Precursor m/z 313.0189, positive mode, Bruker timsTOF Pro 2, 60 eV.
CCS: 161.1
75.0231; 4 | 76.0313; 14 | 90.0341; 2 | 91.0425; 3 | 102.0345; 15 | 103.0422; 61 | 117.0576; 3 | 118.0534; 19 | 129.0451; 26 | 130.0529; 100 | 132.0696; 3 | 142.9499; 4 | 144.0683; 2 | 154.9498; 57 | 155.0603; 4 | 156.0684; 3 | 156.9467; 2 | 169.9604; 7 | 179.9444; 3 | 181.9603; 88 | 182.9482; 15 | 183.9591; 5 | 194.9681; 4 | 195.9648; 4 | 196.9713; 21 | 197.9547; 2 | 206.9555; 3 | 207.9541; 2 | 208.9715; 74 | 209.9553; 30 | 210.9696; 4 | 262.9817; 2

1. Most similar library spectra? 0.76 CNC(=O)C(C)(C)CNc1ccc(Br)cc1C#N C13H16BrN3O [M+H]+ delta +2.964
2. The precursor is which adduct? [M+H]+
3. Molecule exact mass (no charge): 312.0110
4. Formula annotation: C12H13BrN2O3
5. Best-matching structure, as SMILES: c1(Br)ccc(C2=NCCO2)c(NC(=O)COC)c1
6. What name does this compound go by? N-[5-bromo-2-(4,5-dihydro-1,3-oxazol-2-yl)phenyl]-2-methoxyacetamide
